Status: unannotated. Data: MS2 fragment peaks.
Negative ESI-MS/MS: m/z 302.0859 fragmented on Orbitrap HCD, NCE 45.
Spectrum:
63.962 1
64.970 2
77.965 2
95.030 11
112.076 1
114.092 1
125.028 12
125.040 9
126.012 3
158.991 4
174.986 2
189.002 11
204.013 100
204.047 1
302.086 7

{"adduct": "[M-H]-", "formula": "C13H18FNO4S", "groups": "alcohol, methoxy, sulfonamide, benzene ring, aryl fluoride", "smiles": "COc1ccc(F)cc1S(=O)(=O)NCC1(O)CCCC1"}
